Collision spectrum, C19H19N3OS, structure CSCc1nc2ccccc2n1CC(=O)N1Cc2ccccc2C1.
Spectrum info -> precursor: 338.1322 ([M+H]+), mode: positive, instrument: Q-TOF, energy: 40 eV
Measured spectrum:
dominant (> 30 %): m/z 145.0769
intermediate (5–30 %): m/z 105.0709, 131.0738, 132.0816
minor (≤ 5 %): m/z 92.0507, 118.0662, 221.1084, 233.1081
Ion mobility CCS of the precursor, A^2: 184.9
